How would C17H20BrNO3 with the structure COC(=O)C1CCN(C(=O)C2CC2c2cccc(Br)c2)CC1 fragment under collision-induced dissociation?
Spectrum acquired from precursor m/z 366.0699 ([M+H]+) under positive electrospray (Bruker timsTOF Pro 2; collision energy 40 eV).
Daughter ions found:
# intense, 30-100%
144.0575 [C10H8O+]
# moderate, 5-30%
112.0762 [C6H10NO+], 116.0624 [C9H8+], 144.1026 [C7H14NO2+]
# faint, 0-5%
84.0809 [C5H10N+], 115.0544 [C9H7+]
